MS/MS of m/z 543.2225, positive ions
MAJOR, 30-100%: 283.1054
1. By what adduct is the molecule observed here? [2M+Na]+
2. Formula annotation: C14H16N2O3
3. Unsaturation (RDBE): 8
4. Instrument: Bruker timsTOF Pro 2
5. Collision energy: 20 eV
6. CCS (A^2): 220.3
